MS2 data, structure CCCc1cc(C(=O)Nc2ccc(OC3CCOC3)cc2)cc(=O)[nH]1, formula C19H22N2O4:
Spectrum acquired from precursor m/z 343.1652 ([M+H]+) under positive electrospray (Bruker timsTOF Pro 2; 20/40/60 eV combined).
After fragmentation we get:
Large (above 30% of base peak)	343.1654, 273.1234, 137.0839
Medium (5-30%)	164.0713, 108.0447
Small (below 5%)	255.1124, 245.1287, 136.0764, 109.0523, 93.0701, 91.0544, 91.0418, 77.0387
Collision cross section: 179.4
